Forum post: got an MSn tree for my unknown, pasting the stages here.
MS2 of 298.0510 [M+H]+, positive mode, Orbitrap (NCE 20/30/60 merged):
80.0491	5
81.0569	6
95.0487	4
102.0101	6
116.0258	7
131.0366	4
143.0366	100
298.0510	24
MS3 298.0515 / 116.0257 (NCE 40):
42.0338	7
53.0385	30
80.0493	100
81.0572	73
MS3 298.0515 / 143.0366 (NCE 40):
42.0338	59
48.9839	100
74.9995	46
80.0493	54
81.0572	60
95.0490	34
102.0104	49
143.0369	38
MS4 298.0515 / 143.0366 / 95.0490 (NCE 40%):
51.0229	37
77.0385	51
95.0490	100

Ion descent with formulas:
C13H14Cl2N3O+, minus C7H6ClNO gives C6H8ClN2+
Composition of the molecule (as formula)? C13H13Cl2N3O
Compound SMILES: Cc1nn(CC(=O)Nc2ccccc2Cl)c(C)c1Cl
